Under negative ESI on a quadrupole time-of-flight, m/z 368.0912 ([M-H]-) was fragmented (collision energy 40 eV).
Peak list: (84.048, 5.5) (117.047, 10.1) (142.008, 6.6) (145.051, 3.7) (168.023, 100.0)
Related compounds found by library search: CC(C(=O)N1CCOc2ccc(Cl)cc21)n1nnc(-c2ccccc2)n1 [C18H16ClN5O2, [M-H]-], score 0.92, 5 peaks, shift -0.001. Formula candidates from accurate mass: C10H19F4N3O5S (+0.9 ppm), C18H16ClN5O2 (-2.1 ppm), C23H15NO4 (-4.4 ppm), C9H17F2N9OS2 (+5.2 ppm), C10H14F3N7O5 (-6.4 ppm); 122 CHNOPSFCl formulas within 10 ppm. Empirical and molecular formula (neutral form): C18H16ClN5O2. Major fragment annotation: 168.023 C8H7ClNO-, 145.051 C7H5N4-, 142.008 C6H5ClNO-. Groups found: amide, benzene ring, aryl chloride. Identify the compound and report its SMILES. CC(C(=O)N1CCOc2c(Cl)cccc21)n1nnc(-c2ccccc2)n1. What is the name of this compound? 1-(8-chloro-3,4-dihydro-2H-1,4-benzoxazin-4-yl)-2-(5-phenyl-2H-1,2,3,4-tetrazol-2-yl)propan-1-one.
